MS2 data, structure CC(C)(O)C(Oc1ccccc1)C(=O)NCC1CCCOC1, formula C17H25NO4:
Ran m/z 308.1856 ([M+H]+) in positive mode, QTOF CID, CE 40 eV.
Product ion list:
- ABUNDANT, over 30%: 81.071,97.065,107.050
- LESS ABUNDANT, 5 to 30%: 77.039,79.055,82.042,95.050,147.081,149.097,160.053,175.076
CCS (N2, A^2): 169.9
